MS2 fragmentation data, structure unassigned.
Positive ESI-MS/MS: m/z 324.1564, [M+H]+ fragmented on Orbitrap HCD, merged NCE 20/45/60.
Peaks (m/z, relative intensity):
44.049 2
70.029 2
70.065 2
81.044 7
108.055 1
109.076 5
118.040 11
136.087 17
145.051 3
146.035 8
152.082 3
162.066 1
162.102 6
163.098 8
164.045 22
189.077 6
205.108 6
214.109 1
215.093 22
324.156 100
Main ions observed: 215.093 C11H11N4O+; 205.108 C10H13N4O+; 189.077 C9H9N4O+; 163.098 C8H11N4+; 146.035 C7H4N3O+; 136.087 C7H10N3+; 118.040 C6H4N3+; 81.044 C4H5N2+. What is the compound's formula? C16H17N7O. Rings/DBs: 12. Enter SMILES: Cc1cncnc1N1CCN(C(=O)c2ccc3nccn3n2)CC1.
